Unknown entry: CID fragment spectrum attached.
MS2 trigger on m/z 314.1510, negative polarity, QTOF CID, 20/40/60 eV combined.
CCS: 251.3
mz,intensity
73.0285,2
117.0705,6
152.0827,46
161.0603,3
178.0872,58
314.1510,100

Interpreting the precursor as [M-H]- gives M = 314.1510 + 1.0073, i.e. 315.1583 Da.
Formula: C17H21N3O3, 0.0 ppm, RDBE 9 (one of 34 candidates at 10 ppm).
Reading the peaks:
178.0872 C10H12NO2-, loss of C7H8N2O
161.0603 C10H9O2-, loss of C7H11N3O
152.0827 C7H10N3O-, loss of C10H10O2
117.0705 C9H9-, loss of C8H11N3O3
Answer: 3-[2-(3,5-dimethyl-1H-pyrazol-1-yl)acetamido]-2-methyl-3-phenylpropanoic acid; C17H21N3O3; Cc1cc(C)n(CC(=O)NC(c2ccccc2)C(C)C(=O)O)n1
